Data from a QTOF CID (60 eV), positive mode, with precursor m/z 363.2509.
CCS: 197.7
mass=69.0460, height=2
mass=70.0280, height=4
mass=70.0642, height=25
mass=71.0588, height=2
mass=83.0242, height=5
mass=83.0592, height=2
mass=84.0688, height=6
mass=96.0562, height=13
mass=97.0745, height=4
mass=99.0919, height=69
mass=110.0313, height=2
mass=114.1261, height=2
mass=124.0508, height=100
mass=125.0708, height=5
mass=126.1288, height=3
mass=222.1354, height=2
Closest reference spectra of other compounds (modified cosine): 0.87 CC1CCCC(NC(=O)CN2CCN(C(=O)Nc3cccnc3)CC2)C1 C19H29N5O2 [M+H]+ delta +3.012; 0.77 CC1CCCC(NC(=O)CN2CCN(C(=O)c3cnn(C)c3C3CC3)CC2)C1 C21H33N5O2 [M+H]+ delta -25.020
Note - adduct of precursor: [M+H]+
Monoisotopic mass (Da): 362.2430
Candidate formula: C18H30N6O2
Identify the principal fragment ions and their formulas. 124.0508 C5H6N3O+; 99.0919 C5H11N2+; 96.0562 C4H6N3+; 84.0688 C4H8N2+; 70.0642 C4H8N+
Known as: 4-[2-(3,5-dimethylpiperidin-1-yl)-2-oxoethyl]-N-(1-methyl-1H-pyrazol-5-yl)piperazine-1-carboxamide
Inferred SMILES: CC1CC(C)CN(C(=O)CN2CCN(C(=O)Nc3ccnn3C)CC2)C1
